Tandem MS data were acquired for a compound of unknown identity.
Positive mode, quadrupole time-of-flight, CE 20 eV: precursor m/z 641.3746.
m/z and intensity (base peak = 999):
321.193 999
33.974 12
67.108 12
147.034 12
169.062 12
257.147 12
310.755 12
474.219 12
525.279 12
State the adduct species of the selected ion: [2M+H]+
Which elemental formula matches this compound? C16H24N4O3
Annotated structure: COCC1CC(O)CN1C(=O)NC1CCc2nc(C)ncc2C1
